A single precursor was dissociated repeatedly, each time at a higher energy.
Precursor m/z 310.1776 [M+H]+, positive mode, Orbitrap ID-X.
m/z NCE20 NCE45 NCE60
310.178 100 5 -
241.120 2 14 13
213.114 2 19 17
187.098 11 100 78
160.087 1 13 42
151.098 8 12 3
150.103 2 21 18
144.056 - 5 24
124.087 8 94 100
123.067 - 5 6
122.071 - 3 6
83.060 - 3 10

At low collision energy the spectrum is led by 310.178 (C16H20N7+); at high energy, 124.087 (C6H10N3+) takes over.
FRAGMENTS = 213.114 C12H13N4+; 187.098 C10H11N4+; 151.098 C7H11N4+; 150.103 C8H12N3+; 144.056 C8H6N3+; 124.087 C6H10N3+
FORMULA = C16H19N7
SMILES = Cc1nc(N2CCN(c3nccn3C)CC2)c2ccncc2n1
